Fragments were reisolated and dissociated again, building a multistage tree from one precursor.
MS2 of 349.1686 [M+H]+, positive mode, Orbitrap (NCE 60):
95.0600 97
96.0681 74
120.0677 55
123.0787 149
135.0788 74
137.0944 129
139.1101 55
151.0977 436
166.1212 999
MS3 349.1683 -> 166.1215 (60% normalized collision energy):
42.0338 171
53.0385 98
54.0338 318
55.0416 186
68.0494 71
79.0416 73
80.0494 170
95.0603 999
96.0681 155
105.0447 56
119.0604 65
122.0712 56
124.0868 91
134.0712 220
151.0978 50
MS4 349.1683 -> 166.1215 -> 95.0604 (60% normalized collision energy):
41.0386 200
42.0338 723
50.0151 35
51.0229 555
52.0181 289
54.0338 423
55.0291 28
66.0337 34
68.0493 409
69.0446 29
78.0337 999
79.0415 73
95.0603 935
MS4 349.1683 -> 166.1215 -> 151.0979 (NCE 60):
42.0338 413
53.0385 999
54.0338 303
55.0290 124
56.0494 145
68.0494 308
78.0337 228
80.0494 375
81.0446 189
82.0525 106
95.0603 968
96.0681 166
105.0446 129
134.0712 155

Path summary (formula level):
C17H25N4O2S+ -(C9H11O2S)-> C8H14N4+ -(CH3)-> C7H11N4+
{"formula": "C17H24N4O2S", "smiles": "Cc1cc(C)c(S(=O)(=O)Nc2c(C)nc(N(C)C)nc2C)cc1C"}
